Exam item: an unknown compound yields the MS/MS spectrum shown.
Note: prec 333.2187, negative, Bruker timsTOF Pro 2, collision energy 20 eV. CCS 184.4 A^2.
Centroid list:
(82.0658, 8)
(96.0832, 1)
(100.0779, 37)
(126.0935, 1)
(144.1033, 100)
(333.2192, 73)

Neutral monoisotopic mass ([M-H]-): 333.2187 + 1.0073 = 334.2260 Da
Accurate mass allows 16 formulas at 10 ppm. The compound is C19H30N2O3 (+1.0 ppm, 6 rings plus double bonds).
Can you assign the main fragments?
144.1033 C7H14NO2-, loss of C12H15NO
100.0779 C5H10NO-, loss of C14H19NO2
82.0658 C5H8N-, loss of C14H21NO3
Portions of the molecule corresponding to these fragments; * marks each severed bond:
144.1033 *N1CCOCC1CC(C)O
82.0658 *CC(C)(C)CN*
Final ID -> CC(O)CC1COCCN1C(=O)NCC(C)(C)Cc1ccccc1 | C19H30N2O3
